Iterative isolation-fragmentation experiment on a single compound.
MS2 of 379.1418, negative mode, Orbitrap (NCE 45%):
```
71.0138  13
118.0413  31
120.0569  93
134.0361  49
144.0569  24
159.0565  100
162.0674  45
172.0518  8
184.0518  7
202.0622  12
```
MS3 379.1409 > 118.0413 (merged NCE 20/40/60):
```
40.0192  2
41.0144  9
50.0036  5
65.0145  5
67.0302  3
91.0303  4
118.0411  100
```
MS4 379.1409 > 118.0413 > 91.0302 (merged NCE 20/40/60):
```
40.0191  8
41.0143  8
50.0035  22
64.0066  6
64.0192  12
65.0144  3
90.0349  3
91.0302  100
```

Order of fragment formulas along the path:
C20H19N4O4- -(C14H15NO4)-> C6H4N3- -(CHN)-> C5H3N2-
Question: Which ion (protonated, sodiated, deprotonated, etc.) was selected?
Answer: [M-H]-
Question: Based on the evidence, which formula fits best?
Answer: C20H20N4O4
Question: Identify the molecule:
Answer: 1-(2-methoxyphenyl)-4-{2-oxo-1H,2H,3H,4H,5H-pyrido[3,4-b][1,4]diazepine-5-carbonyl}pyrrolidin-2-one
Question: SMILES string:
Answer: COc1ccccc1N1CC(C(=O)N2CCC(=O)Nc3ccncc32)CC1=O
